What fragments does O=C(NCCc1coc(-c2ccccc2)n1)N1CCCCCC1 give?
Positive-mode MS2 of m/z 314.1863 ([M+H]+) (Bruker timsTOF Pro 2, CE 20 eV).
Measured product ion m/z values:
100.1124	15	C6H14N+
126.0917	6	C7H12NO+
172.0762	7	C11H10NO+
215.0823	100	C12H11N2O2+
314.1872	20	C18H24N3O2+
CCS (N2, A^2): 173.3
